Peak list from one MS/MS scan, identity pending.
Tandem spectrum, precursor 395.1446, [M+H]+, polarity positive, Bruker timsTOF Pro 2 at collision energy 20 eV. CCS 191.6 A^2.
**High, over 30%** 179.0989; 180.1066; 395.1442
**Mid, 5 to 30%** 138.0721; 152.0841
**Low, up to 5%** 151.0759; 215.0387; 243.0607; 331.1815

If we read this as [M+H]+, the neutral should be 395.1446 - 1.0073 = 394.1373 Da.
formula_candidates=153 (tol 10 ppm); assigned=C19H23FN2O4S; error=+2.7 ppm; rdbe=9
MS2 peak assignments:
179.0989 C10H12FN2+, loss of C9H12O4S
138.0721 C8H9FN+, loss of C11H15NO4S
Portions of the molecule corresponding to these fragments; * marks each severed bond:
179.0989 *N1CCN(c2ccc(F)cc2)CC1
In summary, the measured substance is c1c(C)c(OC)cc(S(=O)(=O)N2CCN(c3ccc(F)cc3)CC2)c1OC, of composition C19H23FN2O4S.
